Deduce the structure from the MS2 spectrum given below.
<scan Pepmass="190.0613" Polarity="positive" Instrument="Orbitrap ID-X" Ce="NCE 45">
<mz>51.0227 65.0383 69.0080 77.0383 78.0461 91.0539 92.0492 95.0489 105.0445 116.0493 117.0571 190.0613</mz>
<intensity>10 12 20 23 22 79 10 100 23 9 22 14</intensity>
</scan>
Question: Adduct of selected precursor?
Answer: [M+H]+
Question: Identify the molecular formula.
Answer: C9H7N3O2
Question: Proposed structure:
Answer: O=C(O)c1cnnn1-c1ccccc1
